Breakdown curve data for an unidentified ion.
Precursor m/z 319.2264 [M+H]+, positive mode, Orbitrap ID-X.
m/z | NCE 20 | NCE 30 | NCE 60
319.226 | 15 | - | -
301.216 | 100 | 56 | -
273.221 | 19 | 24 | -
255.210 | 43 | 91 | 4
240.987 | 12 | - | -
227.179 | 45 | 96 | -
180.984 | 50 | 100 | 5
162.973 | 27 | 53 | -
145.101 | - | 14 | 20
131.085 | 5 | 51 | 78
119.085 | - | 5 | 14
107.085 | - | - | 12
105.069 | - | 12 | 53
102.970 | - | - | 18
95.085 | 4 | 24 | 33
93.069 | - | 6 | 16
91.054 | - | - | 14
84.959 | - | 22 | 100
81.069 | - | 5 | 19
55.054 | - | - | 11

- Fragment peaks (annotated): 301.216 C20H29O2+; 273.221 C19H29O+; 255.210 C19H27+; 227.179 C17H23+; 145.101 C11H13+; 131.085 C10H11+; 119.085 C9H11+; 107.085 C8H11+
- Which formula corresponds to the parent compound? C20H30O3
- Natural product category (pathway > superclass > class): Terpenoids > Diterpenoids
- Connectivity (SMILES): CC1(O)CC23CCC4C5(C)CCCC4(COC5=O)C2CCC1C3
- Which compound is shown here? Tripterifordin
- Associated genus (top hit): Tripterygium
